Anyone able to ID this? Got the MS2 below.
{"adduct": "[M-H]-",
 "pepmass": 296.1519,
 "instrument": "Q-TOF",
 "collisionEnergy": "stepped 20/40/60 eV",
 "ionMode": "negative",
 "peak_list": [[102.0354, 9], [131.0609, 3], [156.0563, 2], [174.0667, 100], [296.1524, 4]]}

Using [M-H]-, the arithmetic 296.1519 + 1.0073 gives 297.1592 Da for M.
Within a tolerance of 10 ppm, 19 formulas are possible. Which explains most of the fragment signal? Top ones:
C16H19N5O +0.7 ppm, 100%
C8H23N7O3S +2.9 ppm, 89%
C13H20FN5O2 -3.1 ppm, 98%
C14H24N3O2P -4.8 ppm, 98%
The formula C16H19N5O best accounts for the observed fragments, at +0.7 ppm and RDBE 10.
Consistent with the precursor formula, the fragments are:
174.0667 C9H8N3O-, loss of C7H10N2
131.0609 C8H7N2-, loss of C8H11N3O
102.0354 C7H4N-, loss of C9H14N4O
Confirmed: CC(C)C(NC(=O)CNc1ccc(C#N)cc1)c1ncc[nH]1 (C16H19N5O).
